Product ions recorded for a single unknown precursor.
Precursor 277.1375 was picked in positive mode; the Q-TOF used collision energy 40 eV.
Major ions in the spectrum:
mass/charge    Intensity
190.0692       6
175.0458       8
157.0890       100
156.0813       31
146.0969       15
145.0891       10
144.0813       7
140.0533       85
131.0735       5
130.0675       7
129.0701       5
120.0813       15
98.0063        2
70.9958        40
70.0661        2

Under [M+H]+, neutral M equals 277.1375 - 1.0073 = 276.1302 Da.
Taking C15H20N2OS from the 22 candidates at 10 ppm (+2.1 ppm error, RDBE 7).
Working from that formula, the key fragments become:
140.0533 C7H10NS+, loss of C8H11NO
131.0735 C9H9N+, loss of C6H12NOS
120.0813 C8H10N+, loss of C7H11NOS
Substructures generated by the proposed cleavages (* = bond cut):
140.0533 *Cc1csc(C(C)C)n1
131.0735 *CNc1cc(C*)ccc1C
These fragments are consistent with [4-methyl-3-({[2-(propan-2-yl)-1,3-thiazol-4-yl]methyl}amino)phenyl]methanol, C15H20N2OS (Cc1ccc(CO)cc1NCc1csc(C(C)C)n1).
